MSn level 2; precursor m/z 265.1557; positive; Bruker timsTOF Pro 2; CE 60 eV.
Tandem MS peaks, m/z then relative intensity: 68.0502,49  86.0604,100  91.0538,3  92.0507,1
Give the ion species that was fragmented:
[M+H]+
Deduce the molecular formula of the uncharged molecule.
C14H20N2O3
MS2 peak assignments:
86.0604 C4H8NO+; 68.0502 C4H6N+
Canonical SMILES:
Cc1ccc(OCCNC(=O)C2CC(O)CN2)cc1
Substance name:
4-hydroxy-N-[2-(4-methylphenoxy)ethyl]pyrrolidine-2-carboxamide
